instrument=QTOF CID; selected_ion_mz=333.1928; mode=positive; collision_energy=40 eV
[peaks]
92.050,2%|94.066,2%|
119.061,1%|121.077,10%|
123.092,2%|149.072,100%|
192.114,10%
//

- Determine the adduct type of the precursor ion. [M+H]+
- Formula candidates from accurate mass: C17H24N4O3 (+2.1 ppm), C16H29ClN2O3 (-3.5 ppm), C12H24F4N4O2 (+6.0 ppm), C17H27ClF2N2 (+7.3 ppm), C15H23F3N4O (+9.4 ppm); 24 CHNOPSFCl formulas within 10 ppm
- Formula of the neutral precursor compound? C17H24N4O3
- SMILES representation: CN(C)c1ccncc1C(=O)NC1CCN(C2CCOCC2)C1=O
- Identify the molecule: 4-(dimethylamino)-N-[1-(oxan-4-yl)-2-oxopyrrolidin-3-yl]pyridine-3-carboxamide
